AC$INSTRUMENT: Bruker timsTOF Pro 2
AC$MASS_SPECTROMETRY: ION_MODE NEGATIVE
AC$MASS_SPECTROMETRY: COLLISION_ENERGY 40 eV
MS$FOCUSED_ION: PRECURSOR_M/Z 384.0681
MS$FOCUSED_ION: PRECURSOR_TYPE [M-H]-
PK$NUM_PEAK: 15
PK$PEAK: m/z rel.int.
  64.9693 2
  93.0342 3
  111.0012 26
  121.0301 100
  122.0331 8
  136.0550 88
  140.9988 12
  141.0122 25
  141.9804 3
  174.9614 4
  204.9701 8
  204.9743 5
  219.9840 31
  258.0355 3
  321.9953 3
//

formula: C17H20ClNO5S
smiles: COc1ccc(CCNS(=O)(=O)c2cc(Cl)ccc2OC)cc1OC
name: 5-chloro-N-[2-(3,4-dimethoxyphenyl)ethyl]-2-methoxybenzene-1-sulfonamide
